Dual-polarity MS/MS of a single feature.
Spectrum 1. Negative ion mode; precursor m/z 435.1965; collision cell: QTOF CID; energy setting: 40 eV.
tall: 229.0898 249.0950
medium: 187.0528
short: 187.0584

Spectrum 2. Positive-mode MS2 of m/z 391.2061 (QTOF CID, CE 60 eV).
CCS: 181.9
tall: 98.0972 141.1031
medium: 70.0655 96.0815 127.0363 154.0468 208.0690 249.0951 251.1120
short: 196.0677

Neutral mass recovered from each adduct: 390.1983 from 435.1965 as [M+HCOO]-; 390.1988 from 391.2061 as [M+H]+.
FORMULA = C19H24F2N6O
FRAGMENTS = from the [M+H]+ precursor, 208.0690 C10H8F2N3+; 141.1031 C7H13N2O+; 98.0972 C6H12N+; 96.0815 C6H10N+; 70.0655 C4H8N+
SMILES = CN1CCCC1CNC(=O)N1CCn2c(Cc3cccc(F)c3F)nnc2C1
